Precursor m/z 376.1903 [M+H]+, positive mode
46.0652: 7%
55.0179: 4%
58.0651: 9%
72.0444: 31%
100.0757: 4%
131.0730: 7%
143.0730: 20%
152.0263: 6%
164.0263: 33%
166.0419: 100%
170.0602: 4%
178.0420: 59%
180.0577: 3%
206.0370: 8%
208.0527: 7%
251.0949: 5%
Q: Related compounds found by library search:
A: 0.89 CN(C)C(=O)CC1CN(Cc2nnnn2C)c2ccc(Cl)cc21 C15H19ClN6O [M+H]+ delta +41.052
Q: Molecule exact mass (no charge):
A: 375.1826
Q: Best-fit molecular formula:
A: C19H26ClN5O
Q: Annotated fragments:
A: 178.0420 C10H9ClN+, 166.0419 C9H9ClN+, 164.0263 C9H7ClN+
Q: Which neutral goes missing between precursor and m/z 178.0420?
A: C9H18N4O
Q: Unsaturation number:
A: 9
Q: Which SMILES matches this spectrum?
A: CC(C)Cn1ncnc1CN1CC(CC(=O)N(C)C)c2cc(Cl)ccc21
Q: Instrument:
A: Orbitrap ID-X
Q: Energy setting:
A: 60% (normalized)
